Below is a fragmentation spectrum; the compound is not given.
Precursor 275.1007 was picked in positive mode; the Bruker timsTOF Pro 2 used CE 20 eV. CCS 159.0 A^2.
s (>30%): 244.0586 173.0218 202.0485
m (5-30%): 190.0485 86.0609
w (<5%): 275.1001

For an [M+H]+ ion, the uncharged species has mass 275.1007 - 1.0073 = 274.0934 Da.
Taking C12H13F3N2O2 from the 26 candidates at 10 ppm (+1.9 ppm error, RDBE 6).
Working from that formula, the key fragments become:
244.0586 C11H9F3NO2+, loss of methylamine (CH5N)
202.0485 C9H7F3NO+, loss of C3H7NO
190.0485 C8H7F3NO+, loss of C4H7NO
173.0218 C8H4F3O+, loss of C4H10N2O
86.0609 C4H8NO+, loss of C8H6F3NO
Rough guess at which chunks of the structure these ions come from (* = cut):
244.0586 *C(=O)CCNC(=O)c1ccc(C(F)(F)F)cc1
202.0485 *CNC(=O)c1ccc(C(F)(F)F)cc1
190.0485 *NC(=O)c1ccc(C(F)(F)F)cc1
173.0218 *C(=O)c1ccc(C(F)(F)F)cc1
Solution: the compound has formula C12H13F3N2O2 and SMILES CNC(=O)CCNC(=O)c1ccc(C(F)(F)F)cc1.
